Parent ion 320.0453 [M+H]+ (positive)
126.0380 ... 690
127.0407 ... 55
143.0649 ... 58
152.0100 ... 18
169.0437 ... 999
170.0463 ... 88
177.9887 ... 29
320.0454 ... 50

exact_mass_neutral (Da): 319.0373. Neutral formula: C10H11F2N5OS2. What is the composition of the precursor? C10H12F2N5OS2+. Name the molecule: 3-[5-(difluoromethyl)-1,3,4-thiadiazol-2-yl]-1-[1-(4-methyl-1,3-thiazol-2-yl)ethyl]urea. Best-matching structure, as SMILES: Cc1csc(C(C)NC(=O)Nc2nnc(C(F)F)s2)n1. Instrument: Bruker timsTOF Pro 2. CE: 20 eV. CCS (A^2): 167.1.
